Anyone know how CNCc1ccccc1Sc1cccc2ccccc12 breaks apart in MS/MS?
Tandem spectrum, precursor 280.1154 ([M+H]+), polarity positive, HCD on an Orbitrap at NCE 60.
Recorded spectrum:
strong (above 30% of base peak) at m/z 115.0541	215.0856	216.0934	247.0577 [C17H11S+].
medium (5-30%) at m/z 121.0106 [C7H5S+]	171.0264	234.0499 [C16H10S+].
weak (below 5%) at m/z 147.0263	184.0341	203.0857.
